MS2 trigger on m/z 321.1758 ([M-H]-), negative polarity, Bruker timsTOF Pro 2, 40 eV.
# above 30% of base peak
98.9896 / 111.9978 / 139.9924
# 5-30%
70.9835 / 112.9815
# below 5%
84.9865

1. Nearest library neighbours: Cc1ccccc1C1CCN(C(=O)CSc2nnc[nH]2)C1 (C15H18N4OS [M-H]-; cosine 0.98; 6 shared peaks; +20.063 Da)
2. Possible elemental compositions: C16H26N4OS (+1.1 ppm), C13H27FN4O2S (-2.5 ppm), C8H22F4N8O (-6.8 ppm); 22 CHNOPSFCl formulas within 10 ppm
3. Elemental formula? C16H26N4OS
4. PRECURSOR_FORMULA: C16H25N4OS-
5. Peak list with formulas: 139.9924 C4H2N3OS-; 111.9978 C3H2N3S-; 84.9865 C2HN2S-
6. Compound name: N,N-dicyclohexyl-2-(4H-1,2,4-triazol-3-ylsulfanyl)acetamide
7. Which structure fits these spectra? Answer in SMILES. O=C(CSc1nnc[nH]1)N(C1CCCCC1)C1CCCCC1
